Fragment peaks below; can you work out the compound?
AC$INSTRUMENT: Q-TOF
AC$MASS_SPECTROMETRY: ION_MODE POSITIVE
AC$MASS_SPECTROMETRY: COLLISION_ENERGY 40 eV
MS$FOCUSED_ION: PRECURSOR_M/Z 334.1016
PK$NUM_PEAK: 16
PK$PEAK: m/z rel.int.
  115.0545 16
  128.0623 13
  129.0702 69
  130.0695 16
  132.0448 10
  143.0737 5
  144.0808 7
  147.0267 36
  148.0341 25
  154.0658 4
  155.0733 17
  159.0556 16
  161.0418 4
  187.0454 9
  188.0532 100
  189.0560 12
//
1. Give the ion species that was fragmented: [M+H]+
2. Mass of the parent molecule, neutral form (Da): 333.0936
3. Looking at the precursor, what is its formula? C19H16N3OS+
4. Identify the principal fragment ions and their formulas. 188.0532 C11H10NS+, 187.0454 C11H9NS+, 159.0556 C9H7N2O+
5. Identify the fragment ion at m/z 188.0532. C11H10NS+
6. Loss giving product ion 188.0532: C8H6N2O
7. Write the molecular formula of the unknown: C19H15N3OS
8. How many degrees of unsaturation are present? 14
9. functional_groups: benzene ring, thiazole
10. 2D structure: O=c1c2ccccc2cnn1Cc1nc(Cc2ccccc2)cs1
